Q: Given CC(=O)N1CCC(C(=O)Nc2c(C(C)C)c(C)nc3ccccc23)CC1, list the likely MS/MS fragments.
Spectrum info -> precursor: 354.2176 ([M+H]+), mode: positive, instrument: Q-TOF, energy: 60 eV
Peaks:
msms <- data.frame(mzs = c(84.0808, 94.0653, 112.0759, 158.0846, 159.0687, 168.0814, 172.0762, 185.1081, 187.0988, 201.1394, 202.1229),
  intensities = c(17, 4, 11, 29, 2, 3, 9, 100, 4, 57, 6),
  assignment = c("C5H10N+", "C6H8N+", "C6H10NO+", "C10H10N2+", NA, "C12H10N+", NA, "C12H13N2+", NA, "C13H17N2+", NA))
CCS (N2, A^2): 189.7
